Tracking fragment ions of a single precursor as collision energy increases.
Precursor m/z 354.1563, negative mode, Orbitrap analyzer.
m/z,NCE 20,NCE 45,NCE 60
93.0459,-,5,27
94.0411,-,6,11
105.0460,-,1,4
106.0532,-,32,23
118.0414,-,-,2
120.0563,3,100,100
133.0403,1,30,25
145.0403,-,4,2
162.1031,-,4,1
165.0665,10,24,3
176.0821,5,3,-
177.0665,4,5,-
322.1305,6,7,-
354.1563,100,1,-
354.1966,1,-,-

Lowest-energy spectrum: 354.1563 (C18H20N5O3-) on top. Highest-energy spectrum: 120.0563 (C6H6N3-) on top.
State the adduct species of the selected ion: [M-H]-. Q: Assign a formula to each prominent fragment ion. 165.0665 C8H9N2O2-; 133.0403 C7H5N2O-; 120.0563 C6H6N3-; 106.0532 C6H6N2-; 94.0411 C4H4N3-; 93.0459 C5H5N2-. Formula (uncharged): C18H21N5O3. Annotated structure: c1(N2CCCC(C(=O)Nc3ccc(NC(=O)OC)cc3)C2)cnccn1.
